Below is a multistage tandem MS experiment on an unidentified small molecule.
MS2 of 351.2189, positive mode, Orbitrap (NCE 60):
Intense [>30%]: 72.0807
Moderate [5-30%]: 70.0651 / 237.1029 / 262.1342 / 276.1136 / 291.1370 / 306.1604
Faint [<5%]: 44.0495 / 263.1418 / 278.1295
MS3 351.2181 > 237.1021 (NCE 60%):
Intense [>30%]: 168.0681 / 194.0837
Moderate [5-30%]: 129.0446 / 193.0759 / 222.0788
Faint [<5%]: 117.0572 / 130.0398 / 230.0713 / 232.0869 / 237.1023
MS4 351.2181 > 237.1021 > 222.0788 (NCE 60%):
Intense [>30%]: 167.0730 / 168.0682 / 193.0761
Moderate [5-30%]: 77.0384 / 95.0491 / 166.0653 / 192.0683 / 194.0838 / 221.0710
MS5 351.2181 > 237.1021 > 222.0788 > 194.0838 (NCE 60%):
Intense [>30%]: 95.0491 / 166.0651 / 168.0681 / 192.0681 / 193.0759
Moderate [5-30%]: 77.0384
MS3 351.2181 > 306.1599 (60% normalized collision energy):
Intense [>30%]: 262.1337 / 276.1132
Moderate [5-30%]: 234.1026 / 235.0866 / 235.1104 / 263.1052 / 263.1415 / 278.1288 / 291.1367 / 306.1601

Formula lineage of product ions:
C21H27N4O+ -(C6H14N2)-> C15H13N2O+ -(CH3)-> C14H10N2O+ -(CO)-> C13H10N2+
C21H27N4O+ -(C2H7N)-> C19H20N3O+
- Ion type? [M+H]+
- Best-fit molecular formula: C21H26N4O
- Predicted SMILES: CCN(CCN(C)C)c1nc(-c2ccc(OC)cc2)nc2ccccc12
- Which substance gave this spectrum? N-[2-(DIMETHYLAMINO)ETHYL]-N-ETHYL-2-(4-METHOXYPHENYL)QUINAZOLIN-4-AMINE
